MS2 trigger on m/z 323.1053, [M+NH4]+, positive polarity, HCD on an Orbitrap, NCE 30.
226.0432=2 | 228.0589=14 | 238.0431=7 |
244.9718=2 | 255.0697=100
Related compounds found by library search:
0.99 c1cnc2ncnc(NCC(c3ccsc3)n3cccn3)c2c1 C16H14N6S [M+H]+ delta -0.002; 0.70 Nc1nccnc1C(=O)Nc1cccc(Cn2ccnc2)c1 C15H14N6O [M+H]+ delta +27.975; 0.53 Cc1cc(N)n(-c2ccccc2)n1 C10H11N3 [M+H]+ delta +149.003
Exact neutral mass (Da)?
305.0722
Best-fit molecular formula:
C15H15NO4S
2D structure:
Cc1ccsc1C(O)CNC(=O)c1ccc2c(c1)OCO2
